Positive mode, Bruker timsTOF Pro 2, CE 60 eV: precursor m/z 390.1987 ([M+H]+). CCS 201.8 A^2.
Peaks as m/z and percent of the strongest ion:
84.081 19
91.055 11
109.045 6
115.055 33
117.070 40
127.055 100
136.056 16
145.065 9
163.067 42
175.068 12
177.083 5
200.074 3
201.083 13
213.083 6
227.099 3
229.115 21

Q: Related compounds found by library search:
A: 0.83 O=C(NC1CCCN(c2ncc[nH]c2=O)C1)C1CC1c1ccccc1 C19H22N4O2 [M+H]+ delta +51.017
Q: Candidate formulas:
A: C23H29ClFNO (-1.9 ppm), C24H24FN3O (+2.8 ppm), C16H34ClFNO4P (+4.2 ppm), C15H27F4N3O4 (-6.0 ppm), C13H26F3N5O5 (+7.2 ppm); 72 CHNOPSFCl formulas within 10 ppm
Q: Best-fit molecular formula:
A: C24H24FN3O
Q: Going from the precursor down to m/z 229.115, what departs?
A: C10H11NO
Q: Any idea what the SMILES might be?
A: O=C(C1CC1c1ccccc1)N1CCCCC1c1nc(-c2cccc(F)c2)c[nH]1
